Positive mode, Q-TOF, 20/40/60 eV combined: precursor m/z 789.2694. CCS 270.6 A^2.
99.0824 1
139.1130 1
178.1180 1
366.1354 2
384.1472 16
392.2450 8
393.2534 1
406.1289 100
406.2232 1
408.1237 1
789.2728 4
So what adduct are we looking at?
[2M+Na]+
What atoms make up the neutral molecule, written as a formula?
C18H25NO6S
Which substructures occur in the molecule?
carboxylic acid; methoxy; sulfonamide; benzene ring
Deduced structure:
O1CCCC2C(NS(=O)(=O)c3ccc(OC)cc3CC(=O)O)C(C)(C)C12
